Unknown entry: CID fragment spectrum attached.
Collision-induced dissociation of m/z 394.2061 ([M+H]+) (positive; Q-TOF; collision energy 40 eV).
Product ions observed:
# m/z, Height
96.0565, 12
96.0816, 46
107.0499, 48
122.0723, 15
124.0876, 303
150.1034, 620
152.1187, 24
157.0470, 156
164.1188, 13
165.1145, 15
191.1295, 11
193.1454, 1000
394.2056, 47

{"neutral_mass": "393.1976", "precursor_ion": "C19H26F2N5O2+", "fragments": "157.0470 C8H7F2O+, 96.0816 C6H10N+", "formula": "C19H25F2N5O2", "rdbe": "9", "groups": "amide; tertiary amine; benzene ring; piperidine", "smiles": "CCn1cnnc1C1CCCN(CC(=O)NCc2ccc(OC(F)F)cc2)C1", "name": "N-{[4-(difluoromethoxy)phenyl]methyl}-2-[3-(4-ethyl-4H-1,2,4-triazol-3-yl)piperidin-1-yl]acetamide"}
